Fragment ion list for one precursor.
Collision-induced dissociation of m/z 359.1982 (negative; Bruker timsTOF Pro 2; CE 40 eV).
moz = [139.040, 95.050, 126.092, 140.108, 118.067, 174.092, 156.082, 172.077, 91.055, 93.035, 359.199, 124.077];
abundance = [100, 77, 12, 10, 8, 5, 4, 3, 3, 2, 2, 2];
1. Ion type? [M-H]-
2. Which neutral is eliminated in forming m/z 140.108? C12H13NO3
3. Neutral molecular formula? C20H28N2O4
4. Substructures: carboxylic acid, amide, alcohol, tertiary amine, benzene ring, pyrrolidine
5. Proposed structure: CN(CC1(O)CCN(Cc2ccccc2)C1)C(=O)CC1(CC(=O)O)CC1
6. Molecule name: 2-[1-({[(1-benzyl-3-hydroxypyrrolidin-3-yl)methyl](methyl)carbamoyl}methyl)cyclopropyl]acetic acid
